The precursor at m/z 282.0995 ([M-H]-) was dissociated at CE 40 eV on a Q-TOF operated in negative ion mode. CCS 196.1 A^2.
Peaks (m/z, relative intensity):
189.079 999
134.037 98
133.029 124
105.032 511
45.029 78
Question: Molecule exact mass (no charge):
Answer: 283.1069
Question: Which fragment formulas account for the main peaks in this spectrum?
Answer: 189.079 C9H9N4O-, 134.037 C6H4N3O-
Question: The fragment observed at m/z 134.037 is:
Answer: C6H4N3O-
Question: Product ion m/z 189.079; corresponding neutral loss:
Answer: C5H3NO
Question: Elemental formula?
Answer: C14H13N5O2
Question: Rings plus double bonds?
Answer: 11
Question: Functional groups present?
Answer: pyridine, pyrazole
Question: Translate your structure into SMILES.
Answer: Cn1cc(C2CC2c2nc(-c3cncc(O)c3)no2)cn1
